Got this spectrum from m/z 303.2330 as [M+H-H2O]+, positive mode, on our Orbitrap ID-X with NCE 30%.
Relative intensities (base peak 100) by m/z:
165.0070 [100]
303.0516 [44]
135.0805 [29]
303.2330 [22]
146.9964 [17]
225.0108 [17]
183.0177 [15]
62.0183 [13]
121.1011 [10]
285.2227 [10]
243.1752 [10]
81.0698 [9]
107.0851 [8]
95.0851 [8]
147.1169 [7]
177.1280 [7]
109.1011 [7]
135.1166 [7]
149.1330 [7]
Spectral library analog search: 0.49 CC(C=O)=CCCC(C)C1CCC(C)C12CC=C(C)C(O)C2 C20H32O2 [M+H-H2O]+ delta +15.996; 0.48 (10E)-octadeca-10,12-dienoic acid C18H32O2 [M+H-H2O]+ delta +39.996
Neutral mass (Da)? 320.2351
Possible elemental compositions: C17H33FO4 (0.0 ppm), C13H32N6OS (+1.4 ppm), C20H32O3 (+3.6 ppm), C18H29FN4 (-4.2 ppm); 5 CHNOPSFCl formulas within 5 ppm
Best-fit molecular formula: C20H32O3
Can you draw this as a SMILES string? CC1=CC(=O)CC2C1(C)CCC(C)C2(C)CCC(C)CC(=O)O
Identity: DITERPENE DERIV 329
Which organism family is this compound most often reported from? Asteraceae
